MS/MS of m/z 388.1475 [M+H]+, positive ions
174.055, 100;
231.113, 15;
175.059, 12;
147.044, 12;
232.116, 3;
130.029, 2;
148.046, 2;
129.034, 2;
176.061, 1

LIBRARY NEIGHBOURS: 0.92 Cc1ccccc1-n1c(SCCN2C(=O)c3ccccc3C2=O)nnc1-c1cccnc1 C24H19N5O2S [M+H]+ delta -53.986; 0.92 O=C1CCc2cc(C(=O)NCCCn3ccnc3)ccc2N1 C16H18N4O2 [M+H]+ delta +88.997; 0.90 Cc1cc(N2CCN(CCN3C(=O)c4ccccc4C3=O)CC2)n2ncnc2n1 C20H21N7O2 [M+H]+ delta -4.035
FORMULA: C20H19F2N3O3
GROUPS: amide; imide; tertiary amine; benzene ring; aryl fluoride
SMILES: CCN(CCN1C(=O)c2ccccc2C1=O)CC(=O)Nc1c(F)cccc1F
NAME: N-(2,6-difluorophenyl)-2-{[2-(1,3-dioxo-2,3-dihydro-1H-isoindol-2-yl)ethyl](ethyl)amino}acetamide
INSTRUMENT: Bruker timsTOF Pro 2
COLLISION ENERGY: 40 eV
CCS: 187.6
